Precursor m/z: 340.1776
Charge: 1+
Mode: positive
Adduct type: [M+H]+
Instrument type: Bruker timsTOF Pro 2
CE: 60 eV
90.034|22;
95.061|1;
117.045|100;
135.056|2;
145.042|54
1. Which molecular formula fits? C18H21N5O2
2. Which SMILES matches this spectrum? COCC1CN(C(=O)c2ccc3[nH]cnc3c2)CC1c1cnn(C)c1
